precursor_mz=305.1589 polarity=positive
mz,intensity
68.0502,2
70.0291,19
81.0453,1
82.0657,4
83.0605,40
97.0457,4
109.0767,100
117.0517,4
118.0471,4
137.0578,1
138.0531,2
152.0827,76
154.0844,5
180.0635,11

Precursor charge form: [M+H]+
Molecular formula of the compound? C13H19F3N4O
Annotation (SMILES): CC(NC(=O)N1CCC(C(F)(F)F)CC1)c1cnn(C)c1
Which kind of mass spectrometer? Bruker timsTOF Pro 2
Which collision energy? 40 eV
Collision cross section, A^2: 173.3
